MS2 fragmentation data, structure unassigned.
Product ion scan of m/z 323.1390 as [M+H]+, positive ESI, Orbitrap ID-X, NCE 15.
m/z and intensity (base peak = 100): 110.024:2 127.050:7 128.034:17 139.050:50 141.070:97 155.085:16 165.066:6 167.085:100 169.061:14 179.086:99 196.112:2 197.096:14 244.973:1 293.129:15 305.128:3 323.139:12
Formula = C19H18N2O3
Smiles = Cc1nc(C(=O)N2CC(OCc3cccc4ccccc34)C2)co1
